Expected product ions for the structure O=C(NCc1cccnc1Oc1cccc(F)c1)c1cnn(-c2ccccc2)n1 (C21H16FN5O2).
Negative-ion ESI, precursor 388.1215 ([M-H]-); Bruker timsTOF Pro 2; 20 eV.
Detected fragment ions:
mz 92.051, y 534, ion C6H6N-; mz 111.025, y 1000, ion C6H4FO-; mz 117.045, y 133, ion C7H5N2-; mz 144.057, y 761, ion C8H6N3-;
mz 243.056, y 78; mz 281.093, y 48; mz 388.121, y 492, ion C21H15FN5O2-
Collision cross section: 201.6
